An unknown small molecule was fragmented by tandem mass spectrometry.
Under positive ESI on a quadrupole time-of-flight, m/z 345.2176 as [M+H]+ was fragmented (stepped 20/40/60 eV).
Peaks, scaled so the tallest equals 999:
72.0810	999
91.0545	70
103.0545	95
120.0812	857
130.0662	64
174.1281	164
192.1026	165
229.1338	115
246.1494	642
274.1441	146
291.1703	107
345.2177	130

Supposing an [M+H]+ ion, M works out to 345.2176 - 1.0073 = 344.2103 Da.
Q: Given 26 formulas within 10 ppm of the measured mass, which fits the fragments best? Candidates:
C20H28N2O3 +1.0 ppm, 98%
C13H28N8OS -1.0 ppm, 95%
C15H29ClN6O +3.4 ppm, 87%
C14H29N6O2P +4.0 ppm, 95%
C13H25FN8O2 +5.4 ppm, 96%
Top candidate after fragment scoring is C20H28N2O3 at +1.0 ppm with RDBE 8.
Peak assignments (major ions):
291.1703 C16H23N2O3+, loss of C4H6
274.1441 C16H20NO3+, loss of pyrrolidine (C4H9N)
246.1494 C15H20NO2+, loss of C5H9NO
229.1338 C14H17N2O+, loss of C6H12O2
192.1026 C11H14NO2+, loss of C9H15NO
174.1281 C12H16N+, loss of C8H13NO3
120.0812 C8H10N+, loss of C12H19NO3; phenylalanine immonium
103.0545 C8H7+, loss of C12H22N2O3
72.0810 C4H10N+, loss of C16H19NO3
Annotated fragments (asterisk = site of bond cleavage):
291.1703 *OC(C)C(=O)NC(Cc1ccccc1)C(=O)N1CCCC1
274.1441 *C(=O)C(Cc1ccccc1)NC(=O)C(C)OCC1CC1
246.1494 *C(Cc1ccccc1)NC(=O)C(C)OCC1CC1
192.1026 *OC(C)C(=O)NC(*)Cc1ccccc1
We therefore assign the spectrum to CC(OCC1CC1)C(=O)NC(Cc1ccccc1)C(=O)N1CCCC1, a compound of formula C20H28N2O3.
